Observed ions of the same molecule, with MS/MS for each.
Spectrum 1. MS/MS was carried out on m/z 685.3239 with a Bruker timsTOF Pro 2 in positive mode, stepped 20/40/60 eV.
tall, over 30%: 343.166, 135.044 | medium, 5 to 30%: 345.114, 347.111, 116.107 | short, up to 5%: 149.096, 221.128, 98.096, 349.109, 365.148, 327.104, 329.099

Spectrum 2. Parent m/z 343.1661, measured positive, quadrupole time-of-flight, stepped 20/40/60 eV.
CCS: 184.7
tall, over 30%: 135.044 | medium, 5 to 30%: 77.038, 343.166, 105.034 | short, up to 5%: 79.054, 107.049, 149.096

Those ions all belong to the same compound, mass 342.1583 from 685.3239 as [2M+H]+; 342.1588 from 343.1661 as [M+H]+.
1. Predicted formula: C19H22N2O4
2. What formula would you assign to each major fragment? from the [M+H]+ precursor, 135.044 C8H7O2+; 107.049 C7H7O+; 105.034 C7H5O+; 79.054 C6H7+; 77.038 C6H5+
3. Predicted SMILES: CC(C)Oc1cccc(CNC(=O)NCc2ccc3c(c2)OCO3)c1
4. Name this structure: 3-[(1,3-dioxaindan-5-yl)methyl]-1-{[3-(propan-2-yloxy)phenyl]methyl}urea
